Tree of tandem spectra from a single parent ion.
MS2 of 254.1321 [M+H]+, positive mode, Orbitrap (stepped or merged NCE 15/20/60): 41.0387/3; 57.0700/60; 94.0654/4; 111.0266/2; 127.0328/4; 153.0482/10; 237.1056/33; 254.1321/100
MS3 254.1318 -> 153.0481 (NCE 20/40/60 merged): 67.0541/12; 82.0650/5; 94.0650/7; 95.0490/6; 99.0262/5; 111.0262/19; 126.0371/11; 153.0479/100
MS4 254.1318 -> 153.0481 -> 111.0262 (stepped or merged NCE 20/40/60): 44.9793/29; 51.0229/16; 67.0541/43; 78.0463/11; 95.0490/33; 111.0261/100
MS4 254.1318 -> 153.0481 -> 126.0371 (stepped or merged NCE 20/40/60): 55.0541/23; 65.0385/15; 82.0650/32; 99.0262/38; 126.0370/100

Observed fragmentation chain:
C12H20N3OS+ -(C5H11NO)-> C7H9N2S+ -(CH2N2)-> C6H7S+
C12H20N3OS+ -(C5H11NO)-> C7H9N2S+ -(CHN)-> C6H8NS+
Elemental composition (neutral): C12H19N3OS
Which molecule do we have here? N-[(6S)-6-amino-4,5,6,7-tetrahydro-1,3-benzothiazol-2-yl]-2,2-dimethylpropanamide
Proposed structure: CC(C)(C)C(=O)Nc1nc2c(s1)CC(N)CC2
